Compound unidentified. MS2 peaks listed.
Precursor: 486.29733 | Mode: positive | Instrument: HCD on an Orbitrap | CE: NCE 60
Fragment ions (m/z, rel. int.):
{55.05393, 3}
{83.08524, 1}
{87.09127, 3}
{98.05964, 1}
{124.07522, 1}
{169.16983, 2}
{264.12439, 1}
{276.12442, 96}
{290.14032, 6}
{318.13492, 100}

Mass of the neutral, [M+H]+ basis: 486.29733 - 1.0073 = 485.2901 Da
Note: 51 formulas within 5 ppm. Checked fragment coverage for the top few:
C24H40FN3O6 -0.1 ppm, 100%
C22H42F3N3O3S +0.3 ppm, 100%
C28H35N7O -0.5 ppm, 100%
C17H40FN9O4S -1.5 ppm, 55%
Rather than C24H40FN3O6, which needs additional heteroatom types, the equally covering C28H35N7O is selected (-0.5 ppm, RDBE 15).
Fragment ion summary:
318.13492 C18H16N5O+, loss of C10H20N2
290.14032 C17H16N5+, loss of C11H20N2O
276.12442 C16H14N5+, loss of C12H22N2O
55.05393 C4H7+, loss of C24H29N7O
Cleaved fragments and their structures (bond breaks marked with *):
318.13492 *C(=O)CCc1nnc2c3cc(-c4ccc(C)c(C)c4)nn3ccn12
290.14032 *CCc1nnc2c3cc(-c4ccc(C)c(C)c4)nn3ccn12
276.12442 *Cc1nnc2c3cc(-c4ccc(C)c(C)c4)nn3ccn12
Output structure Cc1ccc(-c2cc3c4nnc(CCC(=O)N5CCN(C6CCCCC6)CC5)n4ccn3n2)cc1C, formula C28H35N7O.
